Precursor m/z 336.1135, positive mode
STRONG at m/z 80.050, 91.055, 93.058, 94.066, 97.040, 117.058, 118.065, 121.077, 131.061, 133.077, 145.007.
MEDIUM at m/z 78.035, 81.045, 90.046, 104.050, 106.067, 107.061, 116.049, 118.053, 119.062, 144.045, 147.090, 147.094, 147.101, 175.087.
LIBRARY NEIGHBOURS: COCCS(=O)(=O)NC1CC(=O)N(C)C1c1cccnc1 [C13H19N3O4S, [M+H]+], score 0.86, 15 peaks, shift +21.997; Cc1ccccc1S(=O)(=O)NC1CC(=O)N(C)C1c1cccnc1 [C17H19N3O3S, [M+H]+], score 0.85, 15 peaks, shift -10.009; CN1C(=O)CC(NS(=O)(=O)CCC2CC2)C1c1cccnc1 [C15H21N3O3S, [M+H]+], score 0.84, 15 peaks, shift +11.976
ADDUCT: [M+H]+
NEUTRAL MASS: 335.1052
FORMULA: C14H17N5O3S
SMILES: CN1C(=O)CC(NS(=O)(=O)c2cnn(C)c2)C1c1cccnc1
INSTRUMENT: Bruker timsTOF Pro 2
COLLISION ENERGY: 60 eV
CCS: 200.5
